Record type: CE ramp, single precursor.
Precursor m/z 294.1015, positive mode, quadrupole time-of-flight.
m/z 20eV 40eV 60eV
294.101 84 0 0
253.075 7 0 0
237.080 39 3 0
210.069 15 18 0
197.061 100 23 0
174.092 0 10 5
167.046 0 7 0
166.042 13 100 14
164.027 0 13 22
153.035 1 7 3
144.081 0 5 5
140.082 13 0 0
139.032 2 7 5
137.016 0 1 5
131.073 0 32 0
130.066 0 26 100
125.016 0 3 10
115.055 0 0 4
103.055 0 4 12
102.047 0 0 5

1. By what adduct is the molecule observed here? [M+H]+
2. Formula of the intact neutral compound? C14H16ClN3O2
3. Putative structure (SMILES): Cc1nonc1CN1CCOC(c2ccc(Cl)cc2)C1
